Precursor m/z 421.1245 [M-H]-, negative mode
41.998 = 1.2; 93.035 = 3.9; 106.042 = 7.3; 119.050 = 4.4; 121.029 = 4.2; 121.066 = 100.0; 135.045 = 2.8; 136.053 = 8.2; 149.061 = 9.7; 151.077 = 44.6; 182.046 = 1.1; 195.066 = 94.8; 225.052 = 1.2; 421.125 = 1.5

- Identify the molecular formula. C19H22N2O9
- Precursor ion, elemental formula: C19H21N2O9-
- Which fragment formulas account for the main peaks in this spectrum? 195.066 C10H11O4-; 151.077 C9H11O2-; 149.061 C9H9O2-; 136.053 C8H8O2-; 121.066 C8H9O-
- Structural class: Nucleosides, nucleotides, and analogues / Pyrimidine nucleosides
- Origin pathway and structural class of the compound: Carbohydrates / Nucleosides / Pyrimidine nucleos(t)ides
- What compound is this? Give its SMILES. COc1cc(C)c(C(=O)OC2C(O)C(CO)OC2n2ccc(=O)[nH]c2=O)c(OC)c1
- Putative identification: kipukasin E
- Instrument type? Orbitrap ID-X, MSn scans merged into one pseudo-MS2
- CE: NCE 15/20/40/60 merged
